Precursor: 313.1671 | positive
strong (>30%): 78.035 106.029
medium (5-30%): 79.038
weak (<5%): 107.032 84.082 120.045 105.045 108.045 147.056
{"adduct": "[M+H]+", "formula": "C17H20N4O2", "fragments": "106.029 C6H4NO+, 78.035 C5H4N+", "diagnostic_ions": "84.082 = tetrahydropyridinium (piperidine type)", "smiles": "O=C(c1cccnc1)N1CCCCC1c1nnc(C2CCC2)o1", "instrument": "Bruker timsTOF Pro 2", "collision_energy": "60 eV", "ccs": "184.6"}
